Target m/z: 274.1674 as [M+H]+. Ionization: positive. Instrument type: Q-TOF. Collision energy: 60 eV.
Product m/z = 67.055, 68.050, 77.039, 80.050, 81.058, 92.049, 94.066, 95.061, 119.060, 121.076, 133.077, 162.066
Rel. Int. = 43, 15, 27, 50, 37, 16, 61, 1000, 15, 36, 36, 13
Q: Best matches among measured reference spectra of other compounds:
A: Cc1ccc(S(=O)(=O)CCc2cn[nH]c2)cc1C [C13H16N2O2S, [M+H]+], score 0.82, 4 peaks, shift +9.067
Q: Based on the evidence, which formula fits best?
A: C14H19N5O
Q: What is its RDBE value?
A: 8
Q: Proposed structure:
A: Cc1ncc(C(=O)NCc2cnn(C)c2)c(C(C)C)n1
